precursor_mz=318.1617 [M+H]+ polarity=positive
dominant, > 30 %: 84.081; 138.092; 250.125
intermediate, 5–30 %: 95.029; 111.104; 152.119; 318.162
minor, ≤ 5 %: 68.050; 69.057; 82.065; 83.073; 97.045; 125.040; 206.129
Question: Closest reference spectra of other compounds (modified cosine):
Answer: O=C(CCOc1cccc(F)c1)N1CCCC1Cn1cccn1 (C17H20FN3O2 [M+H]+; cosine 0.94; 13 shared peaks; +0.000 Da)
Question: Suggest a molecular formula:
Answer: C17H20FN3O2
Question: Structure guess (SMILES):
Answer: O=C(CCOc1ccc(F)cc1)N1CCCC1Cn1cccn1
Question: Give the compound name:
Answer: 3-(4-fluorophenoxy)-1-{2-[(1H-pyrazol-1-yl)methyl]pyrrolidin-1-yl}propan-1-one
Question: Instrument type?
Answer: Bruker timsTOF Pro 2
Question: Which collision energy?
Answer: 20/40/60 eV combined
Question: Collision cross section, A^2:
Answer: 168.9
